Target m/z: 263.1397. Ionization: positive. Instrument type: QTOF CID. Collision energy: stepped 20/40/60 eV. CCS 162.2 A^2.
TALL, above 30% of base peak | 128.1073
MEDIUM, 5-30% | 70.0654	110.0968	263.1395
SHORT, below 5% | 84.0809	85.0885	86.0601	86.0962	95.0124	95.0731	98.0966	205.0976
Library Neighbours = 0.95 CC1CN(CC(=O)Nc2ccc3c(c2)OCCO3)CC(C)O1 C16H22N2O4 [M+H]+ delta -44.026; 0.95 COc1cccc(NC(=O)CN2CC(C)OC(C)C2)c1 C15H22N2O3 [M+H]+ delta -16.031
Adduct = [M+H]+
Candidate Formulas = C14H18N2O3 (+2.6 ppm), C8H19N6O2P (+6.5 ppm), C14H18F4 (-7.8 ppm); 13 CHNOPSFCl formulas within 10 ppm
Formula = C14H18N2O3
Precursor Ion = C14H19N2O3+
Fragments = 128.1073 C7H14NO+, 110.0968 C7H12N+, 84.0809 C5H10N+, 70.0654 C4H8N+
Rdbe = 7
Smiles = CC1CN(Cc2cc(-c3ccco3)on2)CC(C)O1
Name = 4-{[5-(furan-2-yl)-1,2-oxazol-3-yl]methyl}-2,6-dimethylmorpholine
